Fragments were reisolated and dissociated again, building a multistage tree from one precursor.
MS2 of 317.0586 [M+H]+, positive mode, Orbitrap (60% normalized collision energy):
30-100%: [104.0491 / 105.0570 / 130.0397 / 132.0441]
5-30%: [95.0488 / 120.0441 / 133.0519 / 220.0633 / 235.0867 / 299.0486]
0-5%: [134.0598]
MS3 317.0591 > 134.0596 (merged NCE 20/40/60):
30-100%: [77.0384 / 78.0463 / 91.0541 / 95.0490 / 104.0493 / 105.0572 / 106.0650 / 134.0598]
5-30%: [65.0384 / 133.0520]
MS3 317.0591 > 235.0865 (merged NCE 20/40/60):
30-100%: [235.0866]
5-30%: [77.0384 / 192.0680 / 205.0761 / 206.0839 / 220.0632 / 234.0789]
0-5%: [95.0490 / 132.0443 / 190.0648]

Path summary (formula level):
C15H13N2O4S+ -(C7H5NO3S)-> C8H8NO+
C15H13N2O4S+ -(H2O3S)-> C15H11N2O+
Question: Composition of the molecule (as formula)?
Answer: C15H12N2O4S
Question: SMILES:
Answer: CN(C1=NS(=O)(=O)c2ccccc21)c1ccccc1C(=O)O
